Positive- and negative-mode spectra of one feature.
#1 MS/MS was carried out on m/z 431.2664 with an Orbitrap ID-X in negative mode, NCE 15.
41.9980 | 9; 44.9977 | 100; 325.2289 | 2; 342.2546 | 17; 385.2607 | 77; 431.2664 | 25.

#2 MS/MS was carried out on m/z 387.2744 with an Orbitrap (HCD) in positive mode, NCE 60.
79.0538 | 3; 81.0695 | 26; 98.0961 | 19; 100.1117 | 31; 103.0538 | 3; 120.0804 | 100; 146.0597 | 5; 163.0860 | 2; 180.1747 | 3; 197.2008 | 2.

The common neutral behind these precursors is 386.2682 from 431.2664 as [M+HCOO]-; 386.2671 from 387.2744 as [M+H]+.
Which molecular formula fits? C22H34N4O2
Main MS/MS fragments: from the [M+H]+ precursor, 146.0597 C9H8NO+; 120.0804 C8H10N+; 100.1117 C6H14N+; 98.0961 C6H12N+; 81.0695 C6H9+
Structure, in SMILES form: c1ccccc1CC(NC(N)=O)C(=O)NC1CCC(N2CCC(C)CC2)CC1
